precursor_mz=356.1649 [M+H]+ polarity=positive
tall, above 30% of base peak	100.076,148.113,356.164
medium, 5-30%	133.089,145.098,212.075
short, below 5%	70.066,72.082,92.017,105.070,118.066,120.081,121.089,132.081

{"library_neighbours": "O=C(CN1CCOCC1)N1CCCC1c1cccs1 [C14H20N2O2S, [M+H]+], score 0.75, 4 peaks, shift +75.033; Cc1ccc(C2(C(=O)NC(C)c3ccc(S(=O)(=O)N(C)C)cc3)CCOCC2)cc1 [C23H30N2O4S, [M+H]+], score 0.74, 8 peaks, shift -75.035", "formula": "C16H25N3O4S", "precursor_ion": "C16H26N3O4S+", "fragments": "212.075 C10H14NO2S+, 145.098 C6H13N2O2+, 100.076 C5H10NO+", "diagnostic_ions": "100.076 = methylene-morpholinium", "smiles": "c1cc(S(=O)(=O)N(C)C)ccc1C(C)NC(=O)CN1CCOCC1", "name": "N-{1-[4-(dimethylsulfamoyl)phenyl]ethyl}-2-(morpholin-4-yl)acetamide", "instrument": "Bruker timsTOF Pro 2", "collision_energy": "stepped 20/40/60 eV", "ccs": "187.2"}
